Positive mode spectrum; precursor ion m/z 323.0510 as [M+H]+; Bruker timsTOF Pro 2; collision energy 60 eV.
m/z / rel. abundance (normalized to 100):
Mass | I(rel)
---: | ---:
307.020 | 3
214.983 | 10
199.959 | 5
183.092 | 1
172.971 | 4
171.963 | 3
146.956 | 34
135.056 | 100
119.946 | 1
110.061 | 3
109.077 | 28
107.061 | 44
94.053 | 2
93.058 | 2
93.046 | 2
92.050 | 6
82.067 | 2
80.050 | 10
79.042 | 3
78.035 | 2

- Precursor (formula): C13H16BrN4O+
- Elemental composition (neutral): C13H15BrN4O
- Connectivity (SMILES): Cc1ccncc1NC(=O)c1[nH]nc(C(C)C)c1Br
